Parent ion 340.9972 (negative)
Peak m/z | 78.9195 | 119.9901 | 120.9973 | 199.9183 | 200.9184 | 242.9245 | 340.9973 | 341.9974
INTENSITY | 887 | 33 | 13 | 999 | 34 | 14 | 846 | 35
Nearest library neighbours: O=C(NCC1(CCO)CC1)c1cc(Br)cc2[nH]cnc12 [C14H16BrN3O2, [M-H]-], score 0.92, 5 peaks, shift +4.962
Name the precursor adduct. [M-H]-
Monoisotopic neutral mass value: 342.0038
Assigned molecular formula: C13H15BrN2O2S
What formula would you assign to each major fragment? 199.9183 C6H3BrNS-, 119.9901 C6H2NS-, 78.9195 Br-
Anything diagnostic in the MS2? 78.9195 = bromide
Present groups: amide, thiophene, aryl bromide
Deduced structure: O=C(NCC1CCCOC1)c1cc2cc(Br)sc2[nH]1
Instrument: Bruker timsTOF Pro 2
CE: 40 eV
CCS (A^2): 175.3
